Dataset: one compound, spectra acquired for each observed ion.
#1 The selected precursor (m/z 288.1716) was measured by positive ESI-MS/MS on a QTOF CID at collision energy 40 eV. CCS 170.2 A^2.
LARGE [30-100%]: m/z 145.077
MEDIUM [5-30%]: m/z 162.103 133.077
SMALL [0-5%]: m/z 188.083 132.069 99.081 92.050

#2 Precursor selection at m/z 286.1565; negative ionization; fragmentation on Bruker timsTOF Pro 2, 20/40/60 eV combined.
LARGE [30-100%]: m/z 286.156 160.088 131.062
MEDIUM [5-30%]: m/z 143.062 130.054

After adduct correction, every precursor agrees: 287.1643 from 288.1716 as [M+H]+, 287.1638 from 286.1565 as [M-H]-.
1. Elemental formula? C16H21N3O2
2. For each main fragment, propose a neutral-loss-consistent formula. from the [M+H]+ precursor, 162.103 C9H12N3+, 145.077 C9H9N2+, 133.077 C8H9N2+, 99.081 C6H11O+, 92.050 C6H6N+
3. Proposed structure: CC1OCCCC1C(=O)NCCc1nc2ccccc2[nH]1
